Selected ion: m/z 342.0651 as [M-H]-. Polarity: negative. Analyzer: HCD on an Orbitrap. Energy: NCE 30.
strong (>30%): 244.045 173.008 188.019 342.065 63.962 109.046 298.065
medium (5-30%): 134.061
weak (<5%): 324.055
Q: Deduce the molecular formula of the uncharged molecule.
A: C15H18FNO3S2
Q: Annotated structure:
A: CC(O)(CNS(=O)(=O)Cc1cccc(F)c1)Cc1ccsc1
